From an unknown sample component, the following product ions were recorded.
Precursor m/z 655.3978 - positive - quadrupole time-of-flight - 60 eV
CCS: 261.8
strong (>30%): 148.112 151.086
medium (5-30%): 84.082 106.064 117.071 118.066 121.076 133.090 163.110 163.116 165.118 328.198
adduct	[2M+H]+
neutral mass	327.1947
formula	C19H25N3O2
rdbe	9
groups	amide, piperidine, furan, pyrazole
smiles	CCc1ccc(C2CCCCN2C(=O)C2CCCc3[nH]ncc32)o1
